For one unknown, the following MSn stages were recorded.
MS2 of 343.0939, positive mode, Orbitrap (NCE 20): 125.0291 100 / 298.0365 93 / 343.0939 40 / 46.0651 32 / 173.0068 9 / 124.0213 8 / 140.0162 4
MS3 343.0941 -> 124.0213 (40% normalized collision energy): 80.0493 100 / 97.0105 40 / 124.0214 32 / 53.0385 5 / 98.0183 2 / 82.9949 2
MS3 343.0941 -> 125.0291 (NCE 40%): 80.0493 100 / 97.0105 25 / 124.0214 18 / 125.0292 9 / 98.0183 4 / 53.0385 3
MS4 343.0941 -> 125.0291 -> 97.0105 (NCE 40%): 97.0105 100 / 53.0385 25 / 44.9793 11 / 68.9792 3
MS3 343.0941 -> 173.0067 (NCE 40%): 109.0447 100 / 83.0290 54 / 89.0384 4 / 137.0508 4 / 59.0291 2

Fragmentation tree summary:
C15H20FN2O2S2+ -(C9H14FNO2S)-> C6H6NS+
C15H20FN2O2S2+ -(C9H13FNO2S)-> C6H7NS+ -(CH2N)-> C5H5S+
C15H20FN2O2S2+ -(C8H14N2S)-> C7H6FO2S+
Identify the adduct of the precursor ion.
[M+H]+
Candidate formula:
C15H19FN2O2S2
Structure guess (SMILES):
Cc1cc(S(=O)(=O)NCC(c2ccsc2)N(C)C)ccc1F
